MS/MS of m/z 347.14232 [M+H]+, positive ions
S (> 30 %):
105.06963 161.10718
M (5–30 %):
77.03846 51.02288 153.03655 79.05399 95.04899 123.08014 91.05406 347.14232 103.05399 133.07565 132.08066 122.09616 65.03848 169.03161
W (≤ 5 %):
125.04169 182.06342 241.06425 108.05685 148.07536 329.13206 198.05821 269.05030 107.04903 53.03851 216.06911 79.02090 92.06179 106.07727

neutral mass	346.1351
formula	C18H22N2O3S
fragments	161.10718 C10H13N2+, 105.06963 C8H9+, 77.03846 C6H5+
rdbe	9
name	2-(2,5-dimethylphenylsulfonamido)-N-phenethylacetamide
smiles	O=S(=O)(NCC(=O)NCCc1ccccc1)c1cc(C)ccc1C
instrument	Orbitrap ID-X, MSn scans merged into one pseudo-MS2
collision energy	merged NCE 20/30/40/60
